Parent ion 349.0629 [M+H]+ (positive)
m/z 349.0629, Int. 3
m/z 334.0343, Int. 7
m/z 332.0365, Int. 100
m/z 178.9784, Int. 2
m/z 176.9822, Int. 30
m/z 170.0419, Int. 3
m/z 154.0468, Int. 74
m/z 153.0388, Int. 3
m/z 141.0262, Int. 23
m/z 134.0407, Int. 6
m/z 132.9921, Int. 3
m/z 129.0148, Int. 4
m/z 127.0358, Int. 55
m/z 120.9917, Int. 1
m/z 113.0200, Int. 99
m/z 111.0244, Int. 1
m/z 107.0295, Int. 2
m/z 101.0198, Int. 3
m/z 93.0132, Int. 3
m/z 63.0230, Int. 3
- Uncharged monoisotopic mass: 348.0556
- Which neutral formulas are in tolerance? C14H12F4N2O2S (+0.2 ppm), C8H12ClF3N6O4 (-1.3 ppm), C10H19F2N2O3PS2 (+3.9 ppm), C19H10ClFN4 (-6.3 ppm), C9H21N2O6PS2 (-6.4 ppm); 132 CHNOPSFCl formulas within 10 ppm
- Molecular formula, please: C14H12F4N2O2S
- Interpreted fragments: 332.0365 C14H10F4NO2S+, 154.0468 C8H6F2N+, 113.0200 C6H3F2+
- Loss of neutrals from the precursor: H3N (ammonia) to 332.0365
- Deduced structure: NC(CNS(=O)(=O)c1cccc(F)c1F)c1ccc(F)cc1F
- Instrument: Bruker timsTOF Pro 2
- Which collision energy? stepped 20/40/60 eV
- Collision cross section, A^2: 173.2
